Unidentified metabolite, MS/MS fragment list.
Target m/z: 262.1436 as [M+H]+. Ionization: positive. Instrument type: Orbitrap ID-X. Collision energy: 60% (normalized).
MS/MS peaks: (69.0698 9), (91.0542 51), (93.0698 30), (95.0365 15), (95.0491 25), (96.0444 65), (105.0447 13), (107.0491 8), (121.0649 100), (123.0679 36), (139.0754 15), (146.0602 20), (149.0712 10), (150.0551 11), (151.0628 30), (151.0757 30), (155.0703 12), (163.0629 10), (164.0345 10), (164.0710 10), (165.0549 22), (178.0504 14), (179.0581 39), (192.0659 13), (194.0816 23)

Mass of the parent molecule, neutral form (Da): 261.1365
Give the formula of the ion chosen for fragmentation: C15H20NO3+
Fragment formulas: 179.0581 C9H9NO3+, 151.0628 C8H9NO2+, 121.0649 C8H9O+, 93.0698 C7H9+, 91.0542 C7H7+
Ion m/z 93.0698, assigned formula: C7H9+
Anyone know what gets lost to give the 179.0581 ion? C6H11
List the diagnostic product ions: 91.0542 = benzyl/tropylium
So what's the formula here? C15H19NO3
Rings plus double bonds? 7
Superclass/class: Isoindoles and derivatives / Isoindolines
Which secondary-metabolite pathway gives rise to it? Alkaloids / Pseudoalkaloids / Isoindole alkaloids
What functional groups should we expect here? lactam, methoxy, benzene ring, prenyl
Q: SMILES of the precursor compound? COc1c(C)c(OCC=C(C)C)cc2c1CNC2=O
Proper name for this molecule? Zinnimidine
